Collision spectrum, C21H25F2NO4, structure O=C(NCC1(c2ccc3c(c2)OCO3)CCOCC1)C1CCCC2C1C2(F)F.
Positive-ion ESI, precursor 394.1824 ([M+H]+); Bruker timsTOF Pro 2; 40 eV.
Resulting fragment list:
mass/charge  relative abundance  label
97.065  42  C6H9O+
111.061  48
131.067  65  C7H9F2+
135.045  64
171.081  41
173.061  84
176.088  60  C8H12F2NO+
201.092  100
